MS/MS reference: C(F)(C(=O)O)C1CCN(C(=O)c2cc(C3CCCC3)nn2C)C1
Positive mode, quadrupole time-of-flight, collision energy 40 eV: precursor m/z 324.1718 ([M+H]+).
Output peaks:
Masse 109.0399 Int. 43 <C5H5N2O+>
Masse 126.0552 Int. 13 <C6H8NO2+>
Masse 174.0566 Int. 26 <C7H9FNO3+>
Masse 177.1027 Int. 35 <C10H13N2O+>
Masse 208.1082 Int. 31 <C10H14N3O2+>
Masse 256.1091 Int. 29 <C11H15FN3O3+>
Masse 276.1712 Int. 100 <C15H22N3O2+>
Masse 324.1720 Int. 54 <C16H23FN3O3+>
Collision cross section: 176.8
